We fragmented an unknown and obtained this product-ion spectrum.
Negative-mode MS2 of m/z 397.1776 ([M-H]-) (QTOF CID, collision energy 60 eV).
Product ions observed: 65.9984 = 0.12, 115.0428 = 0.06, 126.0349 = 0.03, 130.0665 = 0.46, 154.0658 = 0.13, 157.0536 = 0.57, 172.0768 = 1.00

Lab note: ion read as [M-H]-, so M = 397.1776 + 1.0073 = 398.1849 Da.
Elemental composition C22H26N2O5 (+1.8 ppm, RDBE 11), picked from 98 formulas within 10 ppm.
Here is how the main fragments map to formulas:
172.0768 C11H10NO-, loss of C11H15NO4
157.0536 C10H7NO-, loss of C12H18NO4
154.0658 C11H8N-, loss of C11H17NO5
130.0665 C9H8N-, loss of C13H17NO5
126.0349 C9H4N-, loss of C13H21NO5
115.0428 C8H5N-, loss of C14H20NO5
65.9984 C3NO-, loss of C19H25NO4
We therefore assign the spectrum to CCc1ccc(-c2cc(C(=O)N3CC4(CCOCC4)CC3CC(=O)O)no2)cc1, a compound of formula C22H26N2O5.
